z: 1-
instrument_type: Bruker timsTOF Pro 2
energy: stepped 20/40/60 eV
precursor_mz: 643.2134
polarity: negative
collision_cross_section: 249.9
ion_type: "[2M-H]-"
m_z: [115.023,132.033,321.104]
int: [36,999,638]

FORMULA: C14H18N4O3S
PRECURSOR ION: C28H35N8O6S2-
SMILES: CCOC(=O)CCC(C)Sc1nnnn1-c1ccc(O)cc1
